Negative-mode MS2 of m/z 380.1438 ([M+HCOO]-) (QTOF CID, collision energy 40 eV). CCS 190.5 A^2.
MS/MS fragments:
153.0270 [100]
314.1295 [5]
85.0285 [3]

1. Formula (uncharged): C17H19F2N3O2
2. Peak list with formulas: 314.1295 C17H17FN3O2-; 153.0270 C7H3F2N2-; 85.0285 C4H5O2-
3. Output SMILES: N#Cc1cc(F)c(N2CCC(C3OCCC3C(N)=O)CC2)c(F)c1
4. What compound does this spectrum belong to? (2R,3S)-2-[1-(4-cyano-2,6-difluorophenyl)piperidin-4-yl]oxolane-3-carboxamide
